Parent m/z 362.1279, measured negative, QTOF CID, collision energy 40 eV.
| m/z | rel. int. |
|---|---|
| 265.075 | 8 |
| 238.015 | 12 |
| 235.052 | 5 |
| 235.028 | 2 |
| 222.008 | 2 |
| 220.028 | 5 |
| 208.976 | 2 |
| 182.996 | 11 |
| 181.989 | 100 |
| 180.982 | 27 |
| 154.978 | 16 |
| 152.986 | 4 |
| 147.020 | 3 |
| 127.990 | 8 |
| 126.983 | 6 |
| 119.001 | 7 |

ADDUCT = [M-H]-
NEUTRAL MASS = 363.1350
FRAGMENTS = 181.989 C7H3ClN2O2-, 180.982 C7H2ClN2O2-, 154.978 C6H2ClNO2-, 127.990 C5H3ClNO-, 126.983 C5H2ClNO-
FORMULA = C18H22ClN3O3
RDBE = 9
SMILES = CCc1onc(C)c1NC(=O)c1cnc(OC2CCCCC2)c(Cl)c1
NAME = 5-chloro-6-(cyclohexyloxy)-N-(5-ethyl-3-methyl-1,2-oxazol-4-yl)pyridine-3-carboxamide
